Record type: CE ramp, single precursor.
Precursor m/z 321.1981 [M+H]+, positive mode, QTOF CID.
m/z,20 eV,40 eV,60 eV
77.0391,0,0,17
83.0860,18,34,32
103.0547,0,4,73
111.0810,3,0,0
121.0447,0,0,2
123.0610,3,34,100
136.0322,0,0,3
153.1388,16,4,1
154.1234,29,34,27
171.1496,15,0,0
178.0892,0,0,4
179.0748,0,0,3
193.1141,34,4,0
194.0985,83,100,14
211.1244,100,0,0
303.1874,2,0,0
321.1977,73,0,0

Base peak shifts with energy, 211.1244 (C11H16FN2O+) first, then 123.0610 (C8H8F+) at the top of the ramp.
{"formula": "C18H25FN2O2", "smiles": "C1CCCCC1C(=O)NCCNC(=O)C(C)c1cccc(F)c1"}
